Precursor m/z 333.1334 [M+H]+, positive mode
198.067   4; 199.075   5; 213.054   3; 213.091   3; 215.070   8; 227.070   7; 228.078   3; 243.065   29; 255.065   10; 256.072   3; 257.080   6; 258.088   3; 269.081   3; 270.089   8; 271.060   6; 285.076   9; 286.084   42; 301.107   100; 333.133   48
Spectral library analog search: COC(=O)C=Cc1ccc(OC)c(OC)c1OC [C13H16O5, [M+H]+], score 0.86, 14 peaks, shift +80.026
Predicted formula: C18H20O6
Looking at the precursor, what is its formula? C18H21O6+
Canonical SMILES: COC(=O)c1ccc(OC)c(-c2c(OC)cc(OC)cc2OC)c1
Which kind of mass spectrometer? Orbitrap ID-X
Collision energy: NCE 20/30/60 merged
